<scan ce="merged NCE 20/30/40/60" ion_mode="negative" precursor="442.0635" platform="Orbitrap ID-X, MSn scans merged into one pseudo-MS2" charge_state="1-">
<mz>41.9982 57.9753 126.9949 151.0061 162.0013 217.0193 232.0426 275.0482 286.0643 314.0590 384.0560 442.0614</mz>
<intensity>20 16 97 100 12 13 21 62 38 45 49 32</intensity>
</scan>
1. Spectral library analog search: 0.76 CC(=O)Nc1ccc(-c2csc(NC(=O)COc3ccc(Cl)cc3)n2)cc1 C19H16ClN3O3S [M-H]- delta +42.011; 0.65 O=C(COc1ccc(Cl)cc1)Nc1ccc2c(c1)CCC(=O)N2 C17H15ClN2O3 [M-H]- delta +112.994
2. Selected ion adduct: [M-H]-
3. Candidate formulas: C21H18ClN3O4S (+0.3 ppm), C11H18F4N3O9P (-2.0 ppm), C12H18ClF4N3O8 (-2.4 ppm), C13H22ClF4N3O3S2 (-4.4 ppm); 161 CHNOPSFCl formulas within 5 ppm
4. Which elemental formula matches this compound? C21H18ClN3O4S
5. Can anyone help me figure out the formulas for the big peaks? 384.0560 C19H15ClN3O2S-; 41.9982 CNO-
6. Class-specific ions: 41.9982 = cyanate
7. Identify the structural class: Organoheterocyclic compounds > Benzoxazines > Benzoxazinones
8. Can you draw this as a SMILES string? c1(OCC(=O)Nc2nc(-c3ccc4c(c3)NC(=O)C(C)O4)c(C)s2)ccc(Cl)cc1
